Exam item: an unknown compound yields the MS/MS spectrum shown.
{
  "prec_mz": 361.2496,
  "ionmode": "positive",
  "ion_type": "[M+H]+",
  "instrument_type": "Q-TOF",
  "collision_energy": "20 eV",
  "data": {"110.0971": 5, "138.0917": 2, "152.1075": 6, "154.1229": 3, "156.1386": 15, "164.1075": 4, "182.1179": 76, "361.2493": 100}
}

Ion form [M+H]+; neutral M computed as 361.2496 - 1.0073 = 360.2423.
20 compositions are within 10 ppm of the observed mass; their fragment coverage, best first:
C21H32N2O3 +2.9 ppm, 100%
C15H33N6O2P +5.7 ppm, 100%
C14H29FN8O2 +7.1 ppm, 100%
Candidate C21H32N2O3 preferred (+2.9 ppm, RDBE 7); candidates such as C15H33N6O2P achieve the same coverage only with more heteroatom kinds.
MS2 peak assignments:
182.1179 C10H16NO2+, loss of C11H17NO
164.1075 C10H14NO+, loss of C11H19NO2
156.1386 C9H18NO+, loss of C12H15NO2
152.1075 C9H14NO+, loss of C12H19NO2
110.0971 C7H12N+, loss of C14H21NO3
These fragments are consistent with N-[2-(3-propoxyphenyl)ethyl]-9-oxa-2-azaspiro[5.5]undecane-2-carboxamide, C21H32N2O3 (CCCOc1cccc(CCNC(=O)N2CCCC3(CCOCC3)C2)c1).
